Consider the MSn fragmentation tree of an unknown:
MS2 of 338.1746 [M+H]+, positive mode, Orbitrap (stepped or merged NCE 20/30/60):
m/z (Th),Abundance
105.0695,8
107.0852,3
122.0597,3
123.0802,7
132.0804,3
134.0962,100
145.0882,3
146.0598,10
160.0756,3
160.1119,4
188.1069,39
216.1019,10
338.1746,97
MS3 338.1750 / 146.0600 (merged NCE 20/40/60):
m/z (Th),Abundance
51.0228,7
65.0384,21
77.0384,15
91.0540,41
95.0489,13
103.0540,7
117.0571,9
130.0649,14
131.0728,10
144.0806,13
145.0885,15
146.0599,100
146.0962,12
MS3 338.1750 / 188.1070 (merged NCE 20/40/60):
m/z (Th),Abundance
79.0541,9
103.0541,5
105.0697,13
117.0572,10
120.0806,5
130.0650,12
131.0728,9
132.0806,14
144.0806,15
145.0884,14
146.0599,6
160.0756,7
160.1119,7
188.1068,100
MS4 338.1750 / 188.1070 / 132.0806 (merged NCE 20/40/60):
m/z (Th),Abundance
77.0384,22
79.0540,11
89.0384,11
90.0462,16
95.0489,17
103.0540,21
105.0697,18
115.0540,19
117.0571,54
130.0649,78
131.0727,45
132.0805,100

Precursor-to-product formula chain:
C21H24NO3+, minus C12H16O2 gives C9H8NO+
C21H24NO3+, minus C9H10O2 gives C12H14NO+, minus C3H4O gives C9H10N+
1. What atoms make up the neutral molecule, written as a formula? C21H23NO3
2. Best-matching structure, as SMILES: c1(C)cc(C)ccc1N1CC(C(=O)Oc2cc(C)ccc2C)CC1=O
